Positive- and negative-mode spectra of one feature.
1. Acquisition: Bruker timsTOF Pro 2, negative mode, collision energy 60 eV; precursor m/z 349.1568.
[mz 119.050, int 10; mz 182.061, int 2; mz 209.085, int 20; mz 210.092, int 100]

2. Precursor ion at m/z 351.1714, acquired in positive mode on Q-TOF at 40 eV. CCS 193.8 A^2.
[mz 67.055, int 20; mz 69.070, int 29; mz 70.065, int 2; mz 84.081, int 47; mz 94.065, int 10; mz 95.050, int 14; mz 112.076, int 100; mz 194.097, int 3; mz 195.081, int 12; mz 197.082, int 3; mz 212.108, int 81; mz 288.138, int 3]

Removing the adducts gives 350.1641 from 349.1568 as [M-H]-, 350.1641 from 351.1714 as [M+H]+.
Formula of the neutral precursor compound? C21H22N2O3
Major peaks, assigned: from the [M+H]+ precursor, 212.108 C14H14NO+, 112.076 C6H10NO+, 84.081 C5H10N+, 69.070 C5H9+, 67.055 C5H7+
Assigned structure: O=C1CCCCC(C(=O)Nc2cccc(-c3ccc4c(c3)CCO4)c2)N1
